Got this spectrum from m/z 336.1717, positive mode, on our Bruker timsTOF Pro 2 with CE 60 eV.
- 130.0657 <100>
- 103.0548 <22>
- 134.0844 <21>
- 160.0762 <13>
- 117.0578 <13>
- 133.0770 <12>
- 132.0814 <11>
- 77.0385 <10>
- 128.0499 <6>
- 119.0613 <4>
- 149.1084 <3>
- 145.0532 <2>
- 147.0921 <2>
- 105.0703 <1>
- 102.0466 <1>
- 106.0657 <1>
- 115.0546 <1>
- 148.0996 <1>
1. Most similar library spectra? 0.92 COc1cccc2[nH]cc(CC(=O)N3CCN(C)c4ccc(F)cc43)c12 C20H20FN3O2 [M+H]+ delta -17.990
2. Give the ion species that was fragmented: [M+H]+
3. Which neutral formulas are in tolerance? C14H27Cl2N5 (+0.2 ppm), C20H21N3O2 (+3.1 ppm), C10H19F2N9O2 (+4.3 ppm); 35 CHNOPSFCl formulas within 10 ppm
4. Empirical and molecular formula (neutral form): C20H21N3O2
5. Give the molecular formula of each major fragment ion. 160.0762 C10H10NO+; 134.0844 C8H10N2+; 133.0770 C8H9N2+; 132.0814 C9H10N+; 130.0657 C9H8N+; 117.0578 C8H7N+; 103.0548 C8H7+; 77.0385 C6H5+
6. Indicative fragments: 130.0657 = indolylmethyl (quinolinium), 77.0385 = phenyl
7. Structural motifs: amide; methoxy; aniline nitrogen; benzene ring; indole
8. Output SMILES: c1ccc(OC)c2c(CC(=O)N3CCN(C)c4ccccc43)c[nH]c12
